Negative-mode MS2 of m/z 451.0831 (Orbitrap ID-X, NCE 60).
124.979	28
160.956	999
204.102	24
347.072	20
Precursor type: [M+HCOO]-. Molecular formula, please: C20H20Cl2N2O3. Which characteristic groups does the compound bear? amide; benzene ring; piperidine; aryl chloride. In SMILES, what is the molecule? O=C(COc1ccc(Cl)cc1Cl)Nc1ccc(C(=O)N2CCCCC2)cc1. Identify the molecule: 2-(2,4-dichlorophenoxy)-N-[4-(1-piperidinylcarbonyl)phenyl]acetamide.
